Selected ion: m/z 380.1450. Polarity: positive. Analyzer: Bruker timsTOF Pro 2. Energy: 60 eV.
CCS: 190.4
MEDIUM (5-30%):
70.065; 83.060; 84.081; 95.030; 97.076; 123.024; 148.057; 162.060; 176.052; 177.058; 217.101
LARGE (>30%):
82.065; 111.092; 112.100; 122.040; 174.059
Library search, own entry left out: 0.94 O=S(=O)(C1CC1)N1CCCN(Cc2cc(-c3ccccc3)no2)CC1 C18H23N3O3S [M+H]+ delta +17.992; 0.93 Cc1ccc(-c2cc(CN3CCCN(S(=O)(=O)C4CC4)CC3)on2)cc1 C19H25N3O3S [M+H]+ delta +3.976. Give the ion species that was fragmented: [M+H]+. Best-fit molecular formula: C18H22FN3O3S. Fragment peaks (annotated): 174.059 C7H12NO2S+; 148.057 C9H7FN+; 112.100 C6H12N2+; 111.092 C6H11N2+; 97.076 C5H9N2+; 95.030 C6H4F+; 83.060 C4H7N2+; 82.065 C5H8N+. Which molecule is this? 1-(cyclopropanesulfonyl)-4-{[3-(4-fluorophenyl)-1,2-oxazol-5-yl]methyl}-1,4-diazepane. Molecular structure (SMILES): O=S(=O)(C1CC1)N1CCCN(Cc2cc(-c3ccc(F)cc3)no2)CC1.
